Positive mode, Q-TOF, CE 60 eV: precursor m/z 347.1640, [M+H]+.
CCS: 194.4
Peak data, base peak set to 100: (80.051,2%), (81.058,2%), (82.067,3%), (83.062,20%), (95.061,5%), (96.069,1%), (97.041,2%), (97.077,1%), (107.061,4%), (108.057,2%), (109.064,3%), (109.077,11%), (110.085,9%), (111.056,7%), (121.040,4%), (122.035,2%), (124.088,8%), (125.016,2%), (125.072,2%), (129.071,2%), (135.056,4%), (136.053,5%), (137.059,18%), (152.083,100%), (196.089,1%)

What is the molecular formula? C18H23ClN4O
2D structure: Cc1nn(C)c(C)c1NC(=O)N1CCC(c2cccc(Cl)c2)CC1
